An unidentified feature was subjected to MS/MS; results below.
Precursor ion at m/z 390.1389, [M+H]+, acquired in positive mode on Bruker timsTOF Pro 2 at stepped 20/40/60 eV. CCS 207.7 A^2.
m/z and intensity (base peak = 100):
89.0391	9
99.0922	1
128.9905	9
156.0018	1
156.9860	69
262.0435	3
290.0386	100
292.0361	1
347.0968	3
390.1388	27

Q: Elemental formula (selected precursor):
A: C20H22ClFN3O2+
Q: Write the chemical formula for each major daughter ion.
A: 290.0386 C15H10ClFNO2+; 156.9860 C7H3ClFO+; 128.9905 C6H3ClF+; 89.0391 C7H5+
Q: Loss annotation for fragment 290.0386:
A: C5H12N2
Q: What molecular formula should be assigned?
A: C20H21ClFN3O2
Q: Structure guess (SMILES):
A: CN1CCN(C(=O)c2ccc(CNC(=O)c3ccc(F)c(Cl)c3)cc2)CC1
